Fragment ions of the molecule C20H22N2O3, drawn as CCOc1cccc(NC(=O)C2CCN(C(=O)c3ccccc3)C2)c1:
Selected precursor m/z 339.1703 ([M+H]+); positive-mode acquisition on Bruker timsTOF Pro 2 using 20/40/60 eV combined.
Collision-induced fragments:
strong (>30%): 105.0340 77.0387
medium (5-30%): 339.1713 202.0869 217.1342
weak (<5%): 189.1029
